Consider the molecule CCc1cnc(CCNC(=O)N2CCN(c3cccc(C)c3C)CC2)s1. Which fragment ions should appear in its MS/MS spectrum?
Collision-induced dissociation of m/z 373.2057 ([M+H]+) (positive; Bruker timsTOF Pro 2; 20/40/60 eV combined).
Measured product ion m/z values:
[183.0599, 999][C8H11N2OS+] [191.1556, 518][C12H19N2+] [140.0540, 380][C7H10NS+] [373.2070, 86][C20H29N4OS+] [148.1131, 80][C10H14N+]
[125.0306, 53][C6H7NS+] [127.0461, 42][C6H9NS+] [133.0896, 39][C9H11N+] [87.0270, 37]
CCS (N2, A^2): 201.9
